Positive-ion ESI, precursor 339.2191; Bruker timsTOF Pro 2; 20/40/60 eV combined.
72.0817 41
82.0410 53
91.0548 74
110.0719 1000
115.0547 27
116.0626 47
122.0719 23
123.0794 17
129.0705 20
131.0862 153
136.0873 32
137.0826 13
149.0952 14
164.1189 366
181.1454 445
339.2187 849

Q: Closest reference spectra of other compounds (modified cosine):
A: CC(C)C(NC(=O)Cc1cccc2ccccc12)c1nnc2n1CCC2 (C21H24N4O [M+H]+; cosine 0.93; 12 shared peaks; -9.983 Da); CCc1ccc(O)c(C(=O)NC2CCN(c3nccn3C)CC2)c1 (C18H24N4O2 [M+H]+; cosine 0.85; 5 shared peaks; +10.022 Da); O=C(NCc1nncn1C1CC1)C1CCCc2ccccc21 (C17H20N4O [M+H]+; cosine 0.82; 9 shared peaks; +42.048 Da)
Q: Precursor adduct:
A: [M+H]+
Q: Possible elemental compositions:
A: C20H26N4O (+3.4 ppm), C17H30N4OS (-6.5 ppm), C19H30O5 (+7.4 ppm), C14H31ClN4O3 (+9.9 ppm); 24 CHNOPSFCl formulas within 10 ppm
Q: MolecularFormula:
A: C20H26N4O
Q: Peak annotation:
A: 181.1454 C9H17N4+, 164.1189 C9H14N3+, 131.0862 C10H11+, 110.0719 C5H8N3+, 91.0548 C7H7+
Q: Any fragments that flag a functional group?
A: 91.0548 = benzyl/tropylium
Q: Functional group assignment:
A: amide, benzene ring
Q: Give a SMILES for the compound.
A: n12c(nnc1C(NC(=O)CC=Cc1ccc(C)cc1)C(C)C)CCC2
